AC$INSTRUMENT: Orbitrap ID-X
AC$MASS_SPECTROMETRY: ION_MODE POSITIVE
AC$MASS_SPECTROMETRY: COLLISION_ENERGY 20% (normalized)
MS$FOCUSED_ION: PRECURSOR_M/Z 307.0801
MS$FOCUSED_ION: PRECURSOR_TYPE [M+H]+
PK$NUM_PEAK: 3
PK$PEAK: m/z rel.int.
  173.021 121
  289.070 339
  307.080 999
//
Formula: C14H9F3N4O
Fragments: 289.070 C14H8F3N4+; 173.021 C8H4F3O+
Rdbe: 11
Smiles: O=C(Nc1cccn2cnnc12)c1cccc(C(F)(F)F)c1
Name: N-{[1,2,4]TRIAZOLO[4,3-A]PYRIDIN-8-YL}-3-(TRIFLUOROMETHYL)BENZAMIDE
